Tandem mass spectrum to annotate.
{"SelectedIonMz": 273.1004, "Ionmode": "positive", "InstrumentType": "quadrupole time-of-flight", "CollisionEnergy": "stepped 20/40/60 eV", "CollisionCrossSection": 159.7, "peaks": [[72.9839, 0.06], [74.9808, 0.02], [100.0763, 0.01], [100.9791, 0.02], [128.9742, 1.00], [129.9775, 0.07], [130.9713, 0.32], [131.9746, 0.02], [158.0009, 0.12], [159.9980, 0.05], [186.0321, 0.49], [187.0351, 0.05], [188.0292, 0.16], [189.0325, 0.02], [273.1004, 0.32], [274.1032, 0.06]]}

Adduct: [M+H]+
Formula: C12H17ClN2O3
Smiles: O=C(NCCCN1CCOCC1)c1ccc(Cl)o1
